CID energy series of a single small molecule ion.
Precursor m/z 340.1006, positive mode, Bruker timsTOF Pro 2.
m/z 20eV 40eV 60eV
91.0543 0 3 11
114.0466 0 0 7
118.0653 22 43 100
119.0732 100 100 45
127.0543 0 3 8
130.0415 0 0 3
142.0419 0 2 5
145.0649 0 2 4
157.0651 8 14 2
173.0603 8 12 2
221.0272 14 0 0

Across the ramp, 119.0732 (C8H9N+) is the base peak at the low end and 118.0653 (C8H8N+) at the high end.
Adduct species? [M+H]+. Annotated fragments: 221.0272 C11H9O3S+; 157.0651 C11H9O+; 119.0732 C8H9N+; 118.0653 C8H8N+; 91.0543 C7H7+. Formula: C19H17NO3S. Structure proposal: COc1ccc(S(=O)(=O)N2CCc3ccccc32)c2ccccc12.
